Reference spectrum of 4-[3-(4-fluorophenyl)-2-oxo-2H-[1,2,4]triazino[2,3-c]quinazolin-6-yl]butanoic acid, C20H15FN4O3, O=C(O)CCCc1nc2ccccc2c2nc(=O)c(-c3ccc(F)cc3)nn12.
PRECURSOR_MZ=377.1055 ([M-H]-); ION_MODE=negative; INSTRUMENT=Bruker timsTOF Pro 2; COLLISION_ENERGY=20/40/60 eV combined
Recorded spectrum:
strong, 30-100%:
212.082 305.084 [C20H9N4-] 377.105 [C20H14FN4O3-]
medium, 5-30%:
117.047 169.077 184.051 281.085 305.109 333.115 [C19H14FN4O-]
weak, 0-5%:
135.026 170.073 263.099
